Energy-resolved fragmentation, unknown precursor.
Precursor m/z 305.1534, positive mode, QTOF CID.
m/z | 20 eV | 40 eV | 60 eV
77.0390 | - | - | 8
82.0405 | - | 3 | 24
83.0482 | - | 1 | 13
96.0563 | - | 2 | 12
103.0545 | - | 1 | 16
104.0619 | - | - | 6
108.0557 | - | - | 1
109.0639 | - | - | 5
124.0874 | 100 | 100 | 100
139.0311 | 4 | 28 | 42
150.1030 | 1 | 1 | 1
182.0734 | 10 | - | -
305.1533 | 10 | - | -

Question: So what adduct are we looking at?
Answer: [M+H]+
Question: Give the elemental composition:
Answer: C16H21ClN4
Question: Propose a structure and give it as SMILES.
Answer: Cc1ccc(CNC(C)c2nnc3n2CCCC3)cc1Cl
